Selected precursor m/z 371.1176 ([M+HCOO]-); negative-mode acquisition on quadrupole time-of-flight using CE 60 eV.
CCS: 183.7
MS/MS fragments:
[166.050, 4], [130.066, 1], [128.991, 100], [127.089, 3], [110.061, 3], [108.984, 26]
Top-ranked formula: C16H20ClFN2O2. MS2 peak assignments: 128.991 C6H3ClF-, 127.089 C6H11N2O-, 110.061 C6H8NO-, 108.984 C6H2Cl-. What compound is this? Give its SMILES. C=CCNC(=O)C(C)NC1CCOC1c1ccc(Cl)c(F)c1. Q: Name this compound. 2-{[2-(4-chloro-3-fluorophenyl)oxolan-3-yl]amino}-N-(prop-2-en-1-yl)propanamide.
